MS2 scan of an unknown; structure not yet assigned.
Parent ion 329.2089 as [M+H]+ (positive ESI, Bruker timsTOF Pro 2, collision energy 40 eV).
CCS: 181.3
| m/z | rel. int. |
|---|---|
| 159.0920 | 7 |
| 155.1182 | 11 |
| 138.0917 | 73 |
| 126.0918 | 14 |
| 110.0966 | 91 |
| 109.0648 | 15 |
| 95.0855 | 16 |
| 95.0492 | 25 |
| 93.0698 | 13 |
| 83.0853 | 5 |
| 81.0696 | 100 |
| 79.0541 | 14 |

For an [M+H]+ ion, the uncharged species has mass 329.2089 - 1.0073 = 328.2016 Da.
25 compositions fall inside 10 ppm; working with C17H24N6O (+1.4 ppm; RDBE 9).
Observed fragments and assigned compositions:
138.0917 C8H12NO+, loss of C9H13N5
110.0966 C7H12N+, loss of C10H13N5O
95.0855 C7H11+, loss of C10H14N6O
95.0492 C6H7O+, loss of C11H18N6
81.0696 C6H9+, loss of C11H16N6O
Formula C17H24N6O - structure Cc1cccc(C)c1-n1nnnc1CNC1CCCCC1C(N)=O.
